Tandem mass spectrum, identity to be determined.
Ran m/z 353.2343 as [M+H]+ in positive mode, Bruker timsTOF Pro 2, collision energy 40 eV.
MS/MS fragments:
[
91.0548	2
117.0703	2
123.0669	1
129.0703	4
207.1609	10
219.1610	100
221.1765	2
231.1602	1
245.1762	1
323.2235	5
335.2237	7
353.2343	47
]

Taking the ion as [M+H]+, the neutral mass is 353.2343 - 1.0073 = 352.2270 Da.
How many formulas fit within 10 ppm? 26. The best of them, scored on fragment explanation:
C18H29FN4O2 -1.2 ppm, 90%
C21H28N4O +2.0 ppm, 99%
C14H25FN10 +6.4 ppm, 91%
m/z 335.2237 cannot arise from C14H25FN10, but from C21H28N4O it is readily C21H27N4+.
Best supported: C21H28N4O, mass error +2.0 ppm, RDBE 10.
Interpreting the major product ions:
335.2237 C21H27N4+, loss of water (H2O)
323.2235 C20H27N4+, loss of formaldehyde (CH2O)
219.1610 C12H19N4+, loss of C9H10O
207.1609 C11H19N4+, loss of C10H10O
129.0703 C10H9+, loss of C11H20N4O
Proposed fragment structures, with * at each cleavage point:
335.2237 *CC1(c2ccccc2)CN(c2nccc(N3CCCC(C)(C)C3)n2)C1
323.2235 *C1(c2ccccc2)CN(c2nccc(N3CCCC(C)(C)C3)n2)C1
207.1609 *N(*)c1nccc(N2CCCC(C)(C)C2)n1
Answer: C21H28N4O, CC1(C)CCCN(c2ccnc(N3CC(CO)(c4ccccc4)C3)n2)C1
